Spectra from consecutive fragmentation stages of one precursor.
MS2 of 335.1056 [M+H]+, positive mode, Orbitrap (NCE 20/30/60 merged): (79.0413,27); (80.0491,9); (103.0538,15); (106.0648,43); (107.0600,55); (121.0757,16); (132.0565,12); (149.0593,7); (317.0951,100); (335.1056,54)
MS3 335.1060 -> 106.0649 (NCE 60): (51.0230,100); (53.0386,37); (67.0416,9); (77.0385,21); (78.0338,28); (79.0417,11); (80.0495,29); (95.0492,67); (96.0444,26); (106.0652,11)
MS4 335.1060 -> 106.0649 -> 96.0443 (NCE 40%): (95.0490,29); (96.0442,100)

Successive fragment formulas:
C16H19N2O4S+ -(C9H11NO4S)-> C7H8N+
1. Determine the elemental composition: C16H18N2O4S
2. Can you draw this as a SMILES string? CCc1ccc(S(=O)(=O)NC(C)c2cccnc2)cc1C(=O)O
